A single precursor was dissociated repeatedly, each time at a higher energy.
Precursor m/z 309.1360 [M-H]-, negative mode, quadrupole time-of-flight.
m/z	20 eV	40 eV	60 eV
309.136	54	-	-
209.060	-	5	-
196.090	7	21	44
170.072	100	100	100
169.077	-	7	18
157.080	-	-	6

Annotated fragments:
196.090 C12H10N3-; 170.072 C10H8N3-; 169.077 C11H9N2-
Deduce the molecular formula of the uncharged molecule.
C17H18N4O2
Structure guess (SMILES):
CC(C)N1C(=O)CC(Nc2ccnc(-c3ccccc3)n2)C1=O
Library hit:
3-[(2-phenylpyrimidin-4-yl)amino]-1-(propan-2-yl)pyrrolidine-2,5-dione
